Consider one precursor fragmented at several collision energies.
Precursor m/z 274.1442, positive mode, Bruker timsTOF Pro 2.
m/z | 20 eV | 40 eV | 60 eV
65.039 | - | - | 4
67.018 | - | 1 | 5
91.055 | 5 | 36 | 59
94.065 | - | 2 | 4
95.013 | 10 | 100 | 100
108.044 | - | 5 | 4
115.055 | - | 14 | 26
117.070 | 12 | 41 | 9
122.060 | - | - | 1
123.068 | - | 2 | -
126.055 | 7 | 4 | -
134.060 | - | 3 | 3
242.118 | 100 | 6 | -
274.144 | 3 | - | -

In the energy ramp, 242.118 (C15H16NO2+) starts as the base peak and 95.013 (C5H3O2+) ends as it.
adduct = [M+H]+
formula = C16H19NO3
smiles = COCC(Cc1ccccc1)N(C)C(=O)c1ccoc1
